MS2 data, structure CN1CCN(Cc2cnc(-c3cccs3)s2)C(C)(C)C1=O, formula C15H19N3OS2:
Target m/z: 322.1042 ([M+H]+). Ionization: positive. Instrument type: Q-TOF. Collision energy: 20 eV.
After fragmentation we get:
# ++ [5 to 30%]
127.124, 155.119, 167.994
# +++ [over 30%]
179.994, 322.105
